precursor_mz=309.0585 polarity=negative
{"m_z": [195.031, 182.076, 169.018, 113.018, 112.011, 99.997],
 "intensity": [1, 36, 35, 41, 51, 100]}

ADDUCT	[M-H]-
CANDIDATE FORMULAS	C13H15ClN4OS (+0.9 ppm), C10H15F5O3S (-1.4 ppm), C15H16Cl2N2O (+5.8 ppm); 71 CHNOPSFCl formulas within 10 ppm
FORMULA	C13H15ClN4OS
FRAGMENTS	182.076 C8H12N3S-; 169.018 C7H6ClN2O-; 113.018 C4H5N2S-; 112.011 C4H4N2S-; 99.997 C4H3ClN-
SMILES	Cc1csc(N2CCN(C(=O)c3cc(Cl)c[nH]3)CC2)n1
INSTRUMENT	Bruker timsTOF Pro 2
COLLISION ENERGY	40 eV
CCS	176.1
